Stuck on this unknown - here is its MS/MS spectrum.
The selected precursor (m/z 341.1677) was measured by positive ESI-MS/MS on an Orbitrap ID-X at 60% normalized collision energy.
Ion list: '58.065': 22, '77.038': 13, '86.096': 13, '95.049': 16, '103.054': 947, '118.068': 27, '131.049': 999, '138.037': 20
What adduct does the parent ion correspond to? [M+H]+
MolecularFormula: C20H24N2OS
Resolved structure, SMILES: CN(C)CCCSc1ccccc1NC(=O)C=Cc1ccccc1
Compound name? Cinanserin
